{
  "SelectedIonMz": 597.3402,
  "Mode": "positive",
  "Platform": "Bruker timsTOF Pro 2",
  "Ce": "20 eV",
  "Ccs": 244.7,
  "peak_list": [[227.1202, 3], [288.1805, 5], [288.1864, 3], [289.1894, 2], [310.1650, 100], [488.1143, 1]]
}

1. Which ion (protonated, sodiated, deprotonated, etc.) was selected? [2M+Na]+
2. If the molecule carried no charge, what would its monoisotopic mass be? 287.1746
3. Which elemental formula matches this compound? C15H21N5O
4. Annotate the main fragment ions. 310.1650 C15H21N5NaO+
5. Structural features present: amide
6. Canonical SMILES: Cc1ccc(C(=O)NCc2nnc(C3CCC3)n2C)n1C
